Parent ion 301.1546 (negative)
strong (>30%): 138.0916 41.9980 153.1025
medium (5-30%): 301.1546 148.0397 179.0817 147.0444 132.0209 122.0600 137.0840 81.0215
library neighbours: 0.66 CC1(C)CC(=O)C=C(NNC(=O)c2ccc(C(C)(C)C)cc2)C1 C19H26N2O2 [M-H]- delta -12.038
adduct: [M-H]-
neutral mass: 302.1630
candidate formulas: C12H23ClN6O (-1.0 ppm), C10H19FN8O2 (+1.2 ppm), C15H24F2N2S (-3.1 ppm), C17H22N2O3 (-3.9 ppm), C9H24ClFN6O2 (-4.8 ppm); 12 CHNOPSFCl formulas within 5 ppm
formula: C17H22N2O3
smiles: COc1ccc(CC(=O)NNC2=CC(=O)CC(C)(C)C2)cc1
instrument: Orbitrap ID-X
collision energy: NCE 45%
